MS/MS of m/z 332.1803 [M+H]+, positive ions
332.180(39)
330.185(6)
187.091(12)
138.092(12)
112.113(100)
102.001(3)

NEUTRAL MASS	331.1718
CANDIDATE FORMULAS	C16H30NO2PS (-1.4 ppm), C13H28F2NO4P (+1.9 ppm), C18H25N3OS (+3.6 ppm), C13H25F4N3S (+7.5 ppm); 34 CHNOPSFCl formulas within 10 ppm
FORMULA	C18H25N3OS
FRAGMENTS	112.113 C7H14N+
RDBE	8
SMILES	CC1CCN(CCSc2nnc(CC(C)c3ccccc3)o2)C1
NAME	2-{[2-(3-methylpyrrolidin-1-yl)ethyl]sulfanyl}-5-(2-phenylpropyl)-1,3,4-oxadiazole
INSTRUMENT	Bruker timsTOF Pro 2
COLLISION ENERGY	20 eV
CCS	178.4
